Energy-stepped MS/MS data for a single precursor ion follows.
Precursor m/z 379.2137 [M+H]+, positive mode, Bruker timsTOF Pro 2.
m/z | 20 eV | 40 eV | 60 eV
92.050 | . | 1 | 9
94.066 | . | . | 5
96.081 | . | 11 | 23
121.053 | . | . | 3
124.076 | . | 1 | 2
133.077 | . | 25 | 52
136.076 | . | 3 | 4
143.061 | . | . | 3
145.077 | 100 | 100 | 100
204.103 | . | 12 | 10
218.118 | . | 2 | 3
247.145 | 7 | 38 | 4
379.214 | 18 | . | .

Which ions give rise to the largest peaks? 247.145 C14H19N2O2+, 204.103 C12H14NO2+, 145.077 C9H9N2+, 133.077 C8H9N2+, 96.081 C6H10N+
Which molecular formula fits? C22H26N4O2
Resolved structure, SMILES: COc1ccccc1NC(=O)C1CCN(Cc2cnc3c(C)cccn23)CC1
